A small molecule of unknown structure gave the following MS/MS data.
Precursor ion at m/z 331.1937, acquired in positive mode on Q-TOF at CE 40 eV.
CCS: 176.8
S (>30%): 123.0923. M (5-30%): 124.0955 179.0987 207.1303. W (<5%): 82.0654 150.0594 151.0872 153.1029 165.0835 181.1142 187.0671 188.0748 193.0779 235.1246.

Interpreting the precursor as [M+H]+ gives M = 331.1937 - 1.0073, i.e. 330.1864 Da.
Candidates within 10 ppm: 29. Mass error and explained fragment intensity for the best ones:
C15H24F2N4O2 -0.9 ppm, 86%
C16H28FN2O2P -2.5 ppm, 86%
C18H23FN4O +2.5 ppm, 94%
C11H20F2N10 +7.2 ppm, 86%
C13H26N6O2S +8.0 ppm, 89%
Formula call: C18H23FN4O | +2.5 ppm | RDBE 9
Reading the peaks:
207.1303 C12H16FN2+, loss of C6H8N2O
188.0748 C11H9FN2+, loss of C7H15N2O
187.0671 C11H8FN2+, loss of C7H16N2O
179.0987 C10H12FN2+, loss of C8H12N2O
165.0835 C9H10FN2+, loss of C9H14N2O
153.1029 C8H13N2O+, loss of C10H11FN2
Output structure Cc1cc(C)n(C(C)C(=O)Nc2c(F)cccc2N2CCCC2)n1, formula C18H23FN4O.
